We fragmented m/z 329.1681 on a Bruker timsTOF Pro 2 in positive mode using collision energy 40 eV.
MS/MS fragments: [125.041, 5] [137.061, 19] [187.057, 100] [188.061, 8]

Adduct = [M+H]+
Formula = C16H22F2N2O3
Smiles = CNC(=O)C1CCCN(Cc2ccc(OC)c(OC(F)F)c2)C1
